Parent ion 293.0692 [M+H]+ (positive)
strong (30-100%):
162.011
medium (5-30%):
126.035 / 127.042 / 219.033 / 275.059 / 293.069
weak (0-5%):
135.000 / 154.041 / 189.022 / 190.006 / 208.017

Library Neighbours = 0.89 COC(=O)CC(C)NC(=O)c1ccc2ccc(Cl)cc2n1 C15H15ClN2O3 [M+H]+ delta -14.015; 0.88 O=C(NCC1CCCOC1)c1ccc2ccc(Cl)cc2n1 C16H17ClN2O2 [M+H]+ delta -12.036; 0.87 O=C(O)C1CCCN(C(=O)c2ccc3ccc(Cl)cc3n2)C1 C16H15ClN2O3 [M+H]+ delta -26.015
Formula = C14H13ClN2O3
Groups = carboxylic acid; amide; benzene ring; pyridine; aryl chloride
Smiles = CC(CNC(=O)c1ccc2ccc(Cl)cc2n1)C(=O)O
Instrument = Bruker timsTOF Pro 2
Collision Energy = stepped 20/40/60 eV
Ccs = 166.7
